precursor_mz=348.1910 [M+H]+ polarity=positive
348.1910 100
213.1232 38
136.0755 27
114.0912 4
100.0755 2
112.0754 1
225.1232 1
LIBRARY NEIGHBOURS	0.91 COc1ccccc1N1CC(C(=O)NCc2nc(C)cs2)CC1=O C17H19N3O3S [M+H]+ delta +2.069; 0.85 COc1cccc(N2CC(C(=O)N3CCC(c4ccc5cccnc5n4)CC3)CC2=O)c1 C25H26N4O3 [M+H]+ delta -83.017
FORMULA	C18H25N3O4
SMILES	C1(CNC(=O)C2CC(=O)N(c3ccccc3OC)C2)CN(C)CCO1
INSTRUMENT	Orbitrap ID-X
COLLISION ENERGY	NCE 20
